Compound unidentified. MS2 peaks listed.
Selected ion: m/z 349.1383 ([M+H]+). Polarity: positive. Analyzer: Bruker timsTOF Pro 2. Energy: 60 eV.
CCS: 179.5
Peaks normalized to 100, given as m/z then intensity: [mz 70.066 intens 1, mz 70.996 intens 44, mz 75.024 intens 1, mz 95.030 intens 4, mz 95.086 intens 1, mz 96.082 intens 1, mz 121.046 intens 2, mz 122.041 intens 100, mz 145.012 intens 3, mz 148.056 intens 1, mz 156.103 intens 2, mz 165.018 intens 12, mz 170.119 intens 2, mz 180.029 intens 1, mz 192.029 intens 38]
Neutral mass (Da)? 348.1308. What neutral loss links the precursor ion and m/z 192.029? C8H15NO2. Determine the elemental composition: C18H21FN2O2S. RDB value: 9. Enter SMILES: C1(C)CCC(C(=O)O)C(C)N1Cc1csc(-c2ccc(F)cc2)n1.
